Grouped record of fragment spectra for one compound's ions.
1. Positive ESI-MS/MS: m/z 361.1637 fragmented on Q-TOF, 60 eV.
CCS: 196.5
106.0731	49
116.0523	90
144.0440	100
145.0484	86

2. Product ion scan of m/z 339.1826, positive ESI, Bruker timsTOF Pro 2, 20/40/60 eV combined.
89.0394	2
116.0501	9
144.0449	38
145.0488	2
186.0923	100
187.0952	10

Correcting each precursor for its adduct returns 338.1745 from 361.1637 as [M+Na]+, 338.1753 from 339.1826 as [M+H]+.
formula	C19H22N4O2
fragments	from the [M+Na]+ precursor, 144.0440 C9H6NO+
smiles	c1(C(=O)N2CCCC2c2noc(C)n2)cn(CCC)c2ccccc12
